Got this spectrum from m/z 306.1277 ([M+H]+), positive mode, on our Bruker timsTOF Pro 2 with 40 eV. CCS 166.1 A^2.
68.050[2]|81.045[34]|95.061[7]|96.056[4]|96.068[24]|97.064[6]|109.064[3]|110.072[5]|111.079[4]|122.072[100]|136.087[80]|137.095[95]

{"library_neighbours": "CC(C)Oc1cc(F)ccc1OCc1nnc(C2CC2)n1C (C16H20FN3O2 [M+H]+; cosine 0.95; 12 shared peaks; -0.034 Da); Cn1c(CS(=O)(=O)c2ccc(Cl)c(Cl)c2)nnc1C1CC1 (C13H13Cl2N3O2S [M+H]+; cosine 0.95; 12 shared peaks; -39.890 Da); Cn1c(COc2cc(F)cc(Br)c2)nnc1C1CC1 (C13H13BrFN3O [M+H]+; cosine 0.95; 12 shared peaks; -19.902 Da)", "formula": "C15H19N3O2S", "smiles": "COCc1ccc(S(=O)Cc2nnc(C3CC3)n2C)cc1"}
